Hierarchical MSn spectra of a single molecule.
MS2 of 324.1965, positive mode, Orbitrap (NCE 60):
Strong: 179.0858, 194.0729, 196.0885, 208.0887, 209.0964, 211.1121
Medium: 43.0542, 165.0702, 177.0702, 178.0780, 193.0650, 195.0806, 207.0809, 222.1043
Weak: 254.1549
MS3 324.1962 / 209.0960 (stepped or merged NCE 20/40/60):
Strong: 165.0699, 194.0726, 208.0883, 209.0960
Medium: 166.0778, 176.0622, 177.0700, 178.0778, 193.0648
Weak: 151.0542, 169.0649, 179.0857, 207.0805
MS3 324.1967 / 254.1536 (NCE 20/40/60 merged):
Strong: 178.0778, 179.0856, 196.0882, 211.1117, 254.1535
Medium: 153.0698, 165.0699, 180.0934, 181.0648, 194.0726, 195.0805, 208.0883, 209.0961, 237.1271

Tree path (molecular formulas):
C21H26NO2+, minus C6H13NO gives C15H13O+
C21H26NO2+, minus C4H6O gives C17H20NO+
Ion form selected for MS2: [M+H]+
Top-ranked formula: C21H25NO2
Structure, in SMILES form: CCCC(=O)N1CCc2c(-c3ccc(OC)cc3)cccc2C1C
Can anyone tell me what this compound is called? 1-[5-(4-METHOXYPHENYL)-1-METHYL-1,2,3,4-TETRAHYDROISOQUINOLIN-2-YL]BUTAN-1-ONE
